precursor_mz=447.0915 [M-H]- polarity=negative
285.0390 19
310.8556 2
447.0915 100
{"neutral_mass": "448.1006", "formula": "C21H20O11", "class": "Phenylpropanoids and polyketides > Flavonoids > Flavonoid glycosides", "np_class": "Shikimates and Phenylpropanoids / Flavonoids", "groups": "phenol, alcohol, glycoside, benzene ring", "smiles": "O=c1cc(-c2ccc(O)c(O)c2)oc2cc(OC3OC(CO)C(O)C(O)C3O)cc(O)c12", "name": "Cynaroside", "reported_from": "Cynara cardunculus, Olea europaea, Daucus carota, Sedum sarmentosum and 390 more", "instrument": "Orbitrap ID-X", "collision_energy": "20% (normalized)"}
